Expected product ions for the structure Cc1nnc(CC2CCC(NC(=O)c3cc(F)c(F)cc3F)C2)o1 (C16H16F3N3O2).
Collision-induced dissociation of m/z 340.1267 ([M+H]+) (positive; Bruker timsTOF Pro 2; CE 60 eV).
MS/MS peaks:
peak_list <- data.frame(mz = c(79.055, 81.014, 81.071, 99.056, 131.011, 159.007),
  rel_int = c(2.6, 6.9, 3.7, 11.3, 52.1, 100.0))
